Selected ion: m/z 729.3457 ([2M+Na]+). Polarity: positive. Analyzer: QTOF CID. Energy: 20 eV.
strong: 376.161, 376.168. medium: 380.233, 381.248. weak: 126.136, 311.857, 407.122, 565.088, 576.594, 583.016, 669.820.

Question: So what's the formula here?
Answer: C17H27N3O3S
Question: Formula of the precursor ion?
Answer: C34H54N6NaO6S2+
